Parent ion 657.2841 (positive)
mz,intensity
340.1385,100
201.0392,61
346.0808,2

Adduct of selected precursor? [2M+Na]+
Which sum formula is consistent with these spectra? C15H19N5O3
Fragment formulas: 340.1385 C15H19N5NaO3+
Instrument: Bruker timsTOF Pro 2
CE: stepped 20/40/60 eV
CCS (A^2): 249.3
